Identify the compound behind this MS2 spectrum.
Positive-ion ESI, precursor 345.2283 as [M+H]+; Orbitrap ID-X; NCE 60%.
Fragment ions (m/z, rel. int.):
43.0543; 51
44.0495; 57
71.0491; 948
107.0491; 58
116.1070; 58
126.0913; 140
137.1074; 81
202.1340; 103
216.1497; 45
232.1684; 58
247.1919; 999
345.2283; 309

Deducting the [M+H]+ adduct from the precursor gives 345.2283 - 1.0073 = 344.2210 Da.
Formula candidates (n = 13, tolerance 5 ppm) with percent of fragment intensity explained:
C19H28N4O2 -0.6 ppm, 100%
C10H30FN8O2P -0.9 ppm, 89%
C12H25FN10O +3.9 ppm, 96%
C19H28N4O2 explains the most fragment signal, so it is taken as the formula (-0.6 ppm, 8 rings plus double bonds).
Main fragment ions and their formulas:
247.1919 C14H23N4+, loss of C5H6O2
202.1340 C12H16N3+, loss of C7H13NO2
137.1074 C8H13N2+, loss of C11H16N2O2
126.0913 C7H12NO+, loss of C12H17N3O
71.0491 C4H7O+, loss of C15H22N4O
The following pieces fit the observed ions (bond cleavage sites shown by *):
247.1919 *N1CC2CN(c3ccc(C(C)(C)C)nn3)CC2C1
202.1340 *C1CN(c2ccc(C(C)(C)C)nn2)CC1*
137.1074 *c1ccc(C(C)(C)C)nn1
71.0491 *C1CCCO1
Identified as CC(C)(C)c1ccc(N2CC3CN(C(=O)C4CCCO4)CC3C2)nn1 (molecular formula C19H28N4O2).
